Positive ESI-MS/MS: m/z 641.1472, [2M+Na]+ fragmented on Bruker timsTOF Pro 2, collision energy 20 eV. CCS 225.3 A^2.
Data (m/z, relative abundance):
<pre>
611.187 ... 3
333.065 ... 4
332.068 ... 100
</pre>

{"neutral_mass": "309.0783", "formula": "C13H15N3O4S", "precursor_ion": "C26H30N6NaO8S2+"}
